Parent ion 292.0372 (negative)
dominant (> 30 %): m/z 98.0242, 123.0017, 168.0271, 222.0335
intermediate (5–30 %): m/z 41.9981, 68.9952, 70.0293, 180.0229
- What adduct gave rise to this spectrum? [M-H]-
- Candidate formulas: C10H10F3N3O2S (-0.4 ppm), C7H8F5N3O4 (+3.3 ppm), C7H17ClFN3O2S2 (+3.4 ppm), C13H12FN3S2 (-4.1 ppm), C6H14Cl2FN5O3 (-4.4 ppm); 27 CHNOPSFCl formulas within 5 ppm
- Deduce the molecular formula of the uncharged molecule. C10H10F3N3O2S
- Major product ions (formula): 222.0335 C9H8N3O2S-; 180.0229 C7H6N3OS-; 98.0242 C4H4NO2-; 68.9952 CF3-; 41.9981 CNO-
- Is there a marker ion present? 41.9981 = cyanate
- rdbe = 6
- Which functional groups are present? amide; alcohol; imidazole; thiazole; trifluoromethyl
- Write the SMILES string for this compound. CC(O)(CNC(=O)c1csc2cncn12)C(F)(F)F
- Which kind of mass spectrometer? Orbitrap ID-X
- Energy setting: NCE 30%
